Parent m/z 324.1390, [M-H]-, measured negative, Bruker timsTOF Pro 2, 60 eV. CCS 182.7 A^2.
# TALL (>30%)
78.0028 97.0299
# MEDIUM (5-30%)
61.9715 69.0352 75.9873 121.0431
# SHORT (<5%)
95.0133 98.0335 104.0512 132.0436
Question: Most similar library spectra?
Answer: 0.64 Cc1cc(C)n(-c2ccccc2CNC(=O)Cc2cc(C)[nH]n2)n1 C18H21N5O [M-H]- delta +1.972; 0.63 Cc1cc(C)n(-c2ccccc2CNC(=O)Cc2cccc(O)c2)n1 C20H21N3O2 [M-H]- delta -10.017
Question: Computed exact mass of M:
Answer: 325.1460
Question: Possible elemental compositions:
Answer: C15H23N3O3S (+0.8 ppm), C13H25F2N3S2 (+1.5 ppm), C13H20FN7S (-6.8 ppm), C7H19F4N7O3 (-7.0 ppm), C13H22F3N3OS (+8.3 ppm); 36 CHNOPSFCl formulas within 10 ppm
Question: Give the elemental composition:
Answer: C15H23N3O3S
Question: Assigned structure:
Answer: CN(C)S(C)(=O)=NCc1ccc(NC(=O)C2(O)CCC2)cc1
